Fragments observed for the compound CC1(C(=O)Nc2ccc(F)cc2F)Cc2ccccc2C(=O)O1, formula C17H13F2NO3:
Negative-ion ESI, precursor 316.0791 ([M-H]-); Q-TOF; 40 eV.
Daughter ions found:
# HIGH [>30%]
136.0208
# MID [5-30%]
250.0684,232.0767,116.0138,252.0829
# LOW [<5%]
128.0307,224.0885,234.0710
